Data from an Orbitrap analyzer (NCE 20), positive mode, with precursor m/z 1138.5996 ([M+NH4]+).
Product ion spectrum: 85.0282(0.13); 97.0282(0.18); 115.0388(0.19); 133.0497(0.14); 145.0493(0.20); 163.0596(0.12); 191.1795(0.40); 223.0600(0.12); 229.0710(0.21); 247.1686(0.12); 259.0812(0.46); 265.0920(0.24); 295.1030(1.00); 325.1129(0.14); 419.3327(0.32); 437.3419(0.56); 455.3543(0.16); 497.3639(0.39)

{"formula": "C54H88O24", "smiles": "CC(=O)OC1CC(C)(C)CC2C13C(O)CC1(C)C4(C)CCC5C(C)(C)C(OC6OCC(OC7OC(CO)C(O)C(O)C7OC7OCC(O)C(O)C7O)C(O)C6OC6OC(CO)C(O)C(O)C6O)CCC5(C)C4CCC21OC3O", "reported_from": "Anagallis arvensis"}
